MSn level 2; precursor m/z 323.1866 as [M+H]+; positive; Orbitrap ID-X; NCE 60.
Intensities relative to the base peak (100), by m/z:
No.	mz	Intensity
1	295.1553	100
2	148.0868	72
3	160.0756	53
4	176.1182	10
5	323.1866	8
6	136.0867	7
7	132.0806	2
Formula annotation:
C19H22N4O
Structure, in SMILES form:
c1c(C2CCC2)ncnc1N1CC2CC(C1)c1cccc(=O)n1C2
